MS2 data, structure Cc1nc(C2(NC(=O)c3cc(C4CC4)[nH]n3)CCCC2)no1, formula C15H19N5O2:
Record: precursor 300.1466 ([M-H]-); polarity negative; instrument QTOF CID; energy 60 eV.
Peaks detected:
faint (below 5%): 80.050 / 90.036 / 238.112 | moderate (5-30%): 107.061 / 146.071 | intense (above 30% of base peak): 83.026 / 148.089
Collision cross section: 175.9
